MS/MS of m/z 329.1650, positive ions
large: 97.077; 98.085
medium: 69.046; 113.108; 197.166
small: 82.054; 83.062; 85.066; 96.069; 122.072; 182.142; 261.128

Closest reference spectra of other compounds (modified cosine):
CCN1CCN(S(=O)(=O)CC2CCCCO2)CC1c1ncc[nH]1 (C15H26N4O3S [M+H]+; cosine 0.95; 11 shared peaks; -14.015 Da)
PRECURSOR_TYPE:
[M+H]+
So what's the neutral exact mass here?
328.1569
Provide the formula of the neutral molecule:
C14H24N4O3S
Main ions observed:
98.085 C5H10N2+; 97.077 C5H9N2+; 85.066 C5H9O+; 83.062 C4H7N2+; 69.046 C3H5N2+
functional_groups:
tertiary amine, sulfonamide, piperazine, imidazole
Inferred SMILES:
C(C1CCCCO1)S(=O)(=O)N1CCN(C)C(c2ncc[nH]2)C1
Instrument:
Bruker timsTOF Pro 2
Collision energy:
40 eV
CCS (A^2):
172.0
